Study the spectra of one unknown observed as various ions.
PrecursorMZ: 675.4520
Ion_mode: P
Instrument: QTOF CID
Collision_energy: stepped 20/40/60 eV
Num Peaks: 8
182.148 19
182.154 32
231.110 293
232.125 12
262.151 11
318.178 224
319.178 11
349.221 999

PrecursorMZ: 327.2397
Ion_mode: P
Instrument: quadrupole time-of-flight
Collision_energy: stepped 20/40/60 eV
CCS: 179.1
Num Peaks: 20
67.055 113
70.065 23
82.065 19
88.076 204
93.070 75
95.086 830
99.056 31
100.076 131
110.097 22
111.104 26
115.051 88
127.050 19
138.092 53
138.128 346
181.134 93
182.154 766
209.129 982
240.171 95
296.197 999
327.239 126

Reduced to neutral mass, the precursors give 326.2314 from 675.4520 as [2M+Na]+, 326.2324 from 327.2397 as [M+H]+.
1. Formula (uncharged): C16H30N4O3
2. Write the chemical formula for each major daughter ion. from the [2M+Na]+ precursor, 349.221 C16H30N4NaO3+, 318.178 C15H25N3NaO3+, 231.110 C11H16N2NaO2+, 182.154 C11H20NO+
3. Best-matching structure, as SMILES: CNC(=O)NC(=O)C(C)NCC1(N2CCOCC2)CCCCC1
4. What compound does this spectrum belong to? 3-methyl-1-[2-({[1-(morpholin-4-yl)cyclohexyl]methyl}amino)propanoyl]urea
